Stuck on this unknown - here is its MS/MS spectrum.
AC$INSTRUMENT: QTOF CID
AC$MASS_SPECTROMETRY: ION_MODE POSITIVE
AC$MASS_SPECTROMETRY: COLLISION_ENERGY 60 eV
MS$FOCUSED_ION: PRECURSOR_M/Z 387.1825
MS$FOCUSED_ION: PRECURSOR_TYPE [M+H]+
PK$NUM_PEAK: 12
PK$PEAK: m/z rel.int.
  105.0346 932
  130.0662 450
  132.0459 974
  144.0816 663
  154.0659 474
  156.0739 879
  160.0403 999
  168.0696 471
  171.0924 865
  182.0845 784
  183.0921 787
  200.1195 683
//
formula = C23H22N4O2
smiles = CCOc1ccc2cc(C(=O)N3CCc4c(cnn4-c4ccccc4)C3)[nH]c2c1
name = 6-ethoxy-2-{1-phenyl-1H,4H,5H,6H,7H-pyrazolo[4,3-c]pyridine-5-carbonyl}-1H-indole
